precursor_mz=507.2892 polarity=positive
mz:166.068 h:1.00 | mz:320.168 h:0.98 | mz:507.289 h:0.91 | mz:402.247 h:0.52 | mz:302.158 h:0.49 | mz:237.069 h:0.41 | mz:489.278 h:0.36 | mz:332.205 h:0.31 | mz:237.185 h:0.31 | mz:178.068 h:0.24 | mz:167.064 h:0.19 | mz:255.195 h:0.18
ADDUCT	[M+H]+
NEUTRAL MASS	506.2814
FORMULA	C27H42N2O5S
PRECURSOR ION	C27H43N2O5S+
FRAGMENTS	489.278 C27H41N2O4S+
CLASS	Phenylpropanoids and polyketides > Macrolides and analogues > Epothilones and analogues
GROUPS	lactam, ketone, alcohol, thiazole, epoxide
NAME	Ixabepilone
SMILES	CC(=Cc1csc(C)n1)C1CC2OC2(C)CCCC(C)C(O)C(C)C(=O)C(C)(C)C(O)CC(=O)N1
INSTRUMENT	Orbitrap ID-X
COLLISION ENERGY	20% (normalized)
